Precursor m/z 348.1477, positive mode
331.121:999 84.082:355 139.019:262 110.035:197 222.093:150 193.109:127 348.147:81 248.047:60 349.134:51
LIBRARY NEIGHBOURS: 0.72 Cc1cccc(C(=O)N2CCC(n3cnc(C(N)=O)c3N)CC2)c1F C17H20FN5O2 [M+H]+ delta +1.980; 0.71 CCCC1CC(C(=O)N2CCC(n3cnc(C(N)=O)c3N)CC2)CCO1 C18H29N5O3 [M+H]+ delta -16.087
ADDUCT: [M+H]+
FORMULA: C16H18FN5O3
SMILES: Fc1cccc(O)c1C(=O)N1CCC(n2cnc(C(N)=O)c2N)CC1
NAME: 5-amino-1-[1-(2-fluoro-6-hydroxybenzoyl)piperidin-4-yl]-1H-imidazole-4-carboxamide
INSTRUMENT: Bruker timsTOF Pro 2
COLLISION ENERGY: stepped 20/40/60 eV
CCS: 178.4
